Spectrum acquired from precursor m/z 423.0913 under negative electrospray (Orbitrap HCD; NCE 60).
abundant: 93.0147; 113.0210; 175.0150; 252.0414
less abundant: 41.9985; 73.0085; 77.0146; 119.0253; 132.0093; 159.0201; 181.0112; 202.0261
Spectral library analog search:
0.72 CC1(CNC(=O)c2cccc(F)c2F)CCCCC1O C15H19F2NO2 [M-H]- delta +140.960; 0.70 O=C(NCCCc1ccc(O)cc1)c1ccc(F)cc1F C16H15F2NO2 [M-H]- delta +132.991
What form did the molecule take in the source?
[M-H]-
Computed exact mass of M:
424.0983
Which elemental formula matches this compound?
C21H14F2N4O4
Structure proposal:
COc1ccc(-c2noc(-c3ccc(NC(=O)c4cc(F)cc(F)c4)cc3O)n2)cn1
